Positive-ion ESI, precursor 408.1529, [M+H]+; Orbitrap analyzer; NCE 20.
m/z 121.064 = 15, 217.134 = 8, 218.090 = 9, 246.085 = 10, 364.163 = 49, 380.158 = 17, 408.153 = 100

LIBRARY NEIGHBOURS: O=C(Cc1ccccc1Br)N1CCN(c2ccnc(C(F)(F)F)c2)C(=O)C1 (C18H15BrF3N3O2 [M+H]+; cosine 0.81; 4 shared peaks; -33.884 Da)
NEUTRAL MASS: 407.1457
FORMULA: C20H20F3N3O3
PRECURSOR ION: C20H21F3N3O3+
FRAGMENTS: 380.158 C19H21F3N3O2+, 364.163 C19H21F3N3O+, 246.085 C10H11F3N3O+, 218.090 C9H11F3N3+, 121.064 C8H9O+
RDBE: 11
NAME: 4-[3-(4-Methoxyphenyl)propanoyl]-1-[2-(trifluoromethyl)pyridin-4-yl]piperazin-2-one
SMILES: COc1ccc(CCC(=O)N2CCN(c3ccnc(C(F)(F)F)c3)C(=O)C2)cc1
